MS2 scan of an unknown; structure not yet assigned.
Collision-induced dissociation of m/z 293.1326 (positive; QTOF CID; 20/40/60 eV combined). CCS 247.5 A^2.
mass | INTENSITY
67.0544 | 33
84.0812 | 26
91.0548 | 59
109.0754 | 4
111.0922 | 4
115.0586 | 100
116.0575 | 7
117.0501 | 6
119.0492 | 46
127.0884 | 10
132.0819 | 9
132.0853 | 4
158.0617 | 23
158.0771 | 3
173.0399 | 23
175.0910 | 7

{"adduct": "[M+H]+", "formula": "C15H20N2O2S", "rdbe": "7", "smiles": "CSC1CCCC1NC(=O)NC1COc2ccccc21"}
